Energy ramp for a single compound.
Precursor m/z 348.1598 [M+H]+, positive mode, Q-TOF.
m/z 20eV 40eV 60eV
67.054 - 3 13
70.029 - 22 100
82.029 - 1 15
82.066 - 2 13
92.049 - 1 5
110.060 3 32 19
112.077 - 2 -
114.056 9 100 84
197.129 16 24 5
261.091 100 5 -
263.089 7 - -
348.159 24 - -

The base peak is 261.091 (C10H17N2O4S+) when the collision energy is low and 70.029 (C3H4NO+) when it is high.
1. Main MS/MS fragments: 261.091 C10H17N2O4S+, 197.129 C10H17N2O2+, 114.056 C5H8NO2+, 110.060 C6H8NO+, 82.066 C5H8N+, 82.029 C4H4NO+, 70.029 C3H4NO+, 67.054 C5H7+
2. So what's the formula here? C14H25N3O5S
3. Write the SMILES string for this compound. O=C(N1CCOCC1)N1CCCC(S(=O)(=O)N2CCOCC2)C1
